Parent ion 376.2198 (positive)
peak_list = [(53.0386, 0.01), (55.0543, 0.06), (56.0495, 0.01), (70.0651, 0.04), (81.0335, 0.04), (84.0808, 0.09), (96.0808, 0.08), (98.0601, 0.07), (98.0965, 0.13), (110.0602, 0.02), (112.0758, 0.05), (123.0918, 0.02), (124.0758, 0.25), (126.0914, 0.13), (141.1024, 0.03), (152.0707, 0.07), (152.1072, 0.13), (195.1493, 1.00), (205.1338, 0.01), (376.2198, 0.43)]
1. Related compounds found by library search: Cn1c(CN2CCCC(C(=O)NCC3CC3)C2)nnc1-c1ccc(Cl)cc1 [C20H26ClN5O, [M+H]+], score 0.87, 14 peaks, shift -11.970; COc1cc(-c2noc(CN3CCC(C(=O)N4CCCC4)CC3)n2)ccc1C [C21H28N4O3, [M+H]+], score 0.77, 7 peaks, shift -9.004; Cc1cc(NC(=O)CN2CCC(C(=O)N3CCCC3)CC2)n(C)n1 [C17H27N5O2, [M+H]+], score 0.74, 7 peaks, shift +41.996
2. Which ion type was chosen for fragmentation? [M+H]+
3. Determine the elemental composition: C18H28F3N3O2
4. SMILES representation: O=C(NCC1CC1)C1CCCN(CC(=O)N2CCCC(C(F)(F)F)C2)C1
5. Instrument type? Orbitrap ID-X
6. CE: merged NCE 20/45/60
